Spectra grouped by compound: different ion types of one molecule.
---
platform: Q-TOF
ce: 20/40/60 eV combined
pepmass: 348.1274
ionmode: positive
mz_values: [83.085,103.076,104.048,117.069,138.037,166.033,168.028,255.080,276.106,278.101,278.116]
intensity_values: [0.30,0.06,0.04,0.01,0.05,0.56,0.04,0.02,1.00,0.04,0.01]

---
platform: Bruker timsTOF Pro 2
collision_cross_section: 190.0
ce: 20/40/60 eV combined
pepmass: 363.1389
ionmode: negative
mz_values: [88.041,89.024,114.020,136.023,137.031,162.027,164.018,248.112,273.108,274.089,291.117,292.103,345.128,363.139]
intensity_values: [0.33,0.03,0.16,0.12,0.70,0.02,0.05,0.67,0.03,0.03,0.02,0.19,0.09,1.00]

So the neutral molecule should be 364.1467 from 348.1274 as [M+H-NH3]+; 364.1462 from 363.1389 as [M-H]-.
FORMULA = C18H24N2O4S
FRAGMENTS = from the [M+H-NH3]+ precursor, 276.106 C15H18NO2S+, 166.033 C8H8NOS+, 138.037 C7H8NS+, 83.085 C6H11+
SMILES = CC(OC(=O)c1c(NC(=O)C2CCCCC2)sc2c1CCC2)C(N)=O
